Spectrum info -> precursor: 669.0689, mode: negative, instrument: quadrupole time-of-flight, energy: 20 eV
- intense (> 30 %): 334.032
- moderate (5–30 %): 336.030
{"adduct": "[2M-H]-", "neutral_mass": "335.0394", "formula": "C13H15ClFNO4S"}
